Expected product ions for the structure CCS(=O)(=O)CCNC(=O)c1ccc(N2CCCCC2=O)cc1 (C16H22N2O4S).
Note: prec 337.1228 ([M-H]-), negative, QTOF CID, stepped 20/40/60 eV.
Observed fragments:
93.002 (100, C2H5O2S-), 337.123 (39, C16H21N2O4S-), 63.963 (29, O2S-), 78.986 (17, CH3O2S-), 217.099 (11, C12H13N2O2-), 309.091 (6, C14H17N2O4S-), 107.017 (5, C3H7O2S-)
Collision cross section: 188.8
